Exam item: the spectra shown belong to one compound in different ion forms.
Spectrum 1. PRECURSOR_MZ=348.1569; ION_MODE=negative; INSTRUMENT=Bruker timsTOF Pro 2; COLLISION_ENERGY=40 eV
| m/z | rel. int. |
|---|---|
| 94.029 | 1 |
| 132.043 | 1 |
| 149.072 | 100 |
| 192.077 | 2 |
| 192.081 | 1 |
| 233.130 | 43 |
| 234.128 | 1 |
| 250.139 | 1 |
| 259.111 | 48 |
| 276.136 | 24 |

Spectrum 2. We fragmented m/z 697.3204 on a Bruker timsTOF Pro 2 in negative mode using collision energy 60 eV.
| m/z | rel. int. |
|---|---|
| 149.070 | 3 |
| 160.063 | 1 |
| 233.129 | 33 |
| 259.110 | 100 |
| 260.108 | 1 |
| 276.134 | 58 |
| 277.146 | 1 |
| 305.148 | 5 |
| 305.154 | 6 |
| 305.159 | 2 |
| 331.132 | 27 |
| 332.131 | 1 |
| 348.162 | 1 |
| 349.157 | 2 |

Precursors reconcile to 349.1642 from 348.1569 as [M-H]-, 349.1638 from 697.3204 as [2M-H]-.
FORMULA: C17H23N3O5
FRAGMENTS: from the [M-H]- precursor, 276.136 C14H18N3O3-; 259.111 C14H15N2O3-; 233.130 C13H17N2O2-; 149.072 C8H9N2O-
SMILES: c1(C(=O)N(CCC(=O)O)CC2CCCO2)ccc(CNC(N)=O)cc1
NAME: 3-(1-{4-[(carbamoylamino)methyl]phenyl}-N-[(oxolan-2-yl)methyl]formamido)propanoic acid
